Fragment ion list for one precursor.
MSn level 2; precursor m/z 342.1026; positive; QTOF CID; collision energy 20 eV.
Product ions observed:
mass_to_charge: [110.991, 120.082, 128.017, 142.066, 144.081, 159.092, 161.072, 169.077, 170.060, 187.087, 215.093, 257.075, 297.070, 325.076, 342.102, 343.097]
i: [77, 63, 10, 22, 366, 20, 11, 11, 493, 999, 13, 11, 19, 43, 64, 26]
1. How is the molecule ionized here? [M+H]+
2. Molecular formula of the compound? C16H15N5O2S
3. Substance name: 1-(4-{1-[(thiophen-3-yl)formamido]ethyl}phenyl)-1H-1,2,3-triazole-4-carboxamide
4. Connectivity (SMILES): CC(NC(=O)c1ccsc1)c1ccc(-n2cc(C(N)=O)nn2)cc1
